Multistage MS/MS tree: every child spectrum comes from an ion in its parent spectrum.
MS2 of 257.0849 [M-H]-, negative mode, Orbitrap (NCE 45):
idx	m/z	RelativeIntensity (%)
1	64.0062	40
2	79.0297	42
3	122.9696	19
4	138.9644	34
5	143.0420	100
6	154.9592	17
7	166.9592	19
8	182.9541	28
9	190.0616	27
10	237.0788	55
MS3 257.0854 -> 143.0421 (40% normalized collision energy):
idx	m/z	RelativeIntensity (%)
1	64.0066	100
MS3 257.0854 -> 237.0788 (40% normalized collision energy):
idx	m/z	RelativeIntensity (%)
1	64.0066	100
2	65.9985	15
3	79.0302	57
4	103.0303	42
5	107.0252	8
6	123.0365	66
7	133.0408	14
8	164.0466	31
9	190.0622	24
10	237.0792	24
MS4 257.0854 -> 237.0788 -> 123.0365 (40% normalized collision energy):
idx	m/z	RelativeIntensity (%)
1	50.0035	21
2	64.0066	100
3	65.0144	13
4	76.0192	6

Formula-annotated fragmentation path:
C10H11F2N4O2- -(FH)-> C10H10FN4O2-
Q: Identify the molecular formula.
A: C10H12F2N4O2
Q: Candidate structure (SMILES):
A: Cn1c(NCC(C)(F)F)c(C#N)c(=O)n(C)c1=O
